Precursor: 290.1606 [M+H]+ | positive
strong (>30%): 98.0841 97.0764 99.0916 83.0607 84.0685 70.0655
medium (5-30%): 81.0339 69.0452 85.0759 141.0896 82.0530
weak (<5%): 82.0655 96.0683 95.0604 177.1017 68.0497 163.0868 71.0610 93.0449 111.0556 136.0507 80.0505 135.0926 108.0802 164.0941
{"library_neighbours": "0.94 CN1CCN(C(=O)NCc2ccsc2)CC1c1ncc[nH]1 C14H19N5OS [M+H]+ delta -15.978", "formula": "C14H19N5O2", "groups": "tertiary amine, urea, piperazine, furan, imidazole", "smiles": "CN1CCN(C(=O)NCc2ccoc2)CC1c1ncc[nH]1", "instrument": "Bruker timsTOF Pro 2", "collision_energy": "60 eV", "ccs": "165.7"}
